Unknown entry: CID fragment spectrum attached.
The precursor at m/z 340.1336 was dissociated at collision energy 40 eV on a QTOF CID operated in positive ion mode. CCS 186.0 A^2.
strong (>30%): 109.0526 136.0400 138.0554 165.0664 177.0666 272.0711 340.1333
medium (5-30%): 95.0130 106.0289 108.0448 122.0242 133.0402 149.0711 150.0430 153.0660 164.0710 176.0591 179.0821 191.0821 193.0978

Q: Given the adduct [M+H]+, what is the neutral mass? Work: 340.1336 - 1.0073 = 339.1263 Da.
Elemental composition C15H21N3O4S (+3.1 ppm, RDBE 7), picked from 59 formulas within 10 ppm.
Sub-formulas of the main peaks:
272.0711 C10H14N3O4S+, loss of C5H8
191.0821 C10H11N2O2+, loss of C5H11NO2S
177.0666 C9H9N2O2+, loss of C6H13NO2S
165.0664 C8H9N2O2+, loss of C7H13NO2S
138.0554 C7H8NO2+, loss of C8H14N2O2S
136.0400 C7H6NO2+, loss of C8H16N2O2S
109.0526 C6H7NO+, loss of C9H15N2O3S
Observed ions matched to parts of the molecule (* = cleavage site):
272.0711 *NS(=O)(=O)C1CN(C(=O)c2ccc(OC)nc2)C1
191.0821 *C1CN(C(=O)c2ccc(OC)nc2)C1
138.0554 *C(=O)c1ccc(OC)nc1
136.0400 *C(=O)c1ccc(OC)nc1
The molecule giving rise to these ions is COc1ccc(C(=O)N2CC(S(=O)(=O)NC3CCCC3)C2)cn1 (C15H21N3O4S).
